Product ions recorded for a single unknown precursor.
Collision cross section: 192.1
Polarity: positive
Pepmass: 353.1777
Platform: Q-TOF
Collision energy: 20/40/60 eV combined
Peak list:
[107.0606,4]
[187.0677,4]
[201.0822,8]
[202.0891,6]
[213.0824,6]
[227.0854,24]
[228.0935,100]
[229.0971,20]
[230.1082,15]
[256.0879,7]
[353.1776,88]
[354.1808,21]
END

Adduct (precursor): [M+H]+
Neutral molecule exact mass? 352.1699
The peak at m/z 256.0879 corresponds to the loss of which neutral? C6H11N
Elemental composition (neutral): C20H21FN4O
Note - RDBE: 12
Functional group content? urea, benzene ring, aryl fluoride
Which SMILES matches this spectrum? O=C(NC1CC=CCC1)N1CCc2nnc(-c3cccc(F)c3)cc2C1
